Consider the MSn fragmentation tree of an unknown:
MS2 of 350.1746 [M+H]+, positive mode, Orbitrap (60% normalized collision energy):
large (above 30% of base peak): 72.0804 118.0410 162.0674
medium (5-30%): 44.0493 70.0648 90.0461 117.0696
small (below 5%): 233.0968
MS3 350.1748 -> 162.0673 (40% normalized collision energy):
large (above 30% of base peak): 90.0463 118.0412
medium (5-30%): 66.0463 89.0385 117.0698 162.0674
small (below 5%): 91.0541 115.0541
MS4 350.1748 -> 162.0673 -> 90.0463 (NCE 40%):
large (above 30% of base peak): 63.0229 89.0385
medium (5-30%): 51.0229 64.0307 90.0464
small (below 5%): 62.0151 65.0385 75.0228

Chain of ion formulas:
C22H24NO3+ -(C12H14NO)-> C10H10O2+ -(C3H4O2)-> C7H6+
formula: C22H23NO3
name: 2-(dimethylamino)ethyl 4-[(1-naphthyloxy)methyl]benzoate
smiles: CN(C)CCOC(=O)c1ccc(COc2cccc3ccccc23)cc1
